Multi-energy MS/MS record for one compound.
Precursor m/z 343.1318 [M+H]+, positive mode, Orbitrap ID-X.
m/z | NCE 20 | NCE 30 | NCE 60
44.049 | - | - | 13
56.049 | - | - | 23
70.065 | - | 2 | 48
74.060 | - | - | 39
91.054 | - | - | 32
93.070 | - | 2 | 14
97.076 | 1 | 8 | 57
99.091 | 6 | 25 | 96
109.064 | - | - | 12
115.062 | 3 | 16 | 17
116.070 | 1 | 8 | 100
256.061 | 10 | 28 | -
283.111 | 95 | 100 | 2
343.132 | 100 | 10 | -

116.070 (C5H10NO2+) becomes the base peak at high energy, while 343.132 (C15H23N2O5S+) holds that role at low energy.
Q: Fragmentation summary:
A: 283.111 C13H19N2O3S+, 116.070 C5H10NO2+, 115.062 C5H9NO2+, 109.064 C7H9O+, 99.091 C5H11N2+, 97.076 C5H9N2+, 93.070 C7H9+, 91.054 C7H7+
Q: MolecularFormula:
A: C15H22N2O5S
Q: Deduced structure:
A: COc1ccc(C)cc1S(=O)(=O)N1CCN(CCC(=O)O)CC1
